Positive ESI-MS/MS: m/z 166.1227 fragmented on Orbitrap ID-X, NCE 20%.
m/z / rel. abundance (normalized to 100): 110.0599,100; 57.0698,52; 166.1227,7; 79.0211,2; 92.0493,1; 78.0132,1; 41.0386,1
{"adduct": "[M+H]+", "neutral_mass": "165.1154", "precursor_ion": "C10H16NO+", "fragments": "110.0599 C6H8NO+; 57.0698 C4H9+", "neutral_losses": "C4H8 (butene) to 110.0599", "diagnostic_ions": "57.0698 = butyl cation", "formula": "C10H15NO", "rdbe": "4", "class": "Phenol ethers", "groups": "aniline nitrogen, benzene ring", "name": "2-(2-methylpropoxy)aniline", "smiles": "CC(C)COc1ccccc1N"}
